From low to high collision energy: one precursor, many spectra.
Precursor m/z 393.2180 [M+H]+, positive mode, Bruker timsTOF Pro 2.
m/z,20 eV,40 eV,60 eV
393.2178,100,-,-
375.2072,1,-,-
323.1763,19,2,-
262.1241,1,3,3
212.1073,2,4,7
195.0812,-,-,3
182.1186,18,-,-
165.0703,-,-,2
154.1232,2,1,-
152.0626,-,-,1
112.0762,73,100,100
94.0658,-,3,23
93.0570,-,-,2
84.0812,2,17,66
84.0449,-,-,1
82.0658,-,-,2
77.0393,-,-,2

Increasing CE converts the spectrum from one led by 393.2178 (C24H29N2O3+) to one led by 112.0762 (C6H10NO+).
What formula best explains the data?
C24H28N2O3
Structure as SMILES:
CC(C)C(=O)N1CCC(C(=O)Nc2cccc(-c3ccc4c(c3)CCO4)c2)CC1
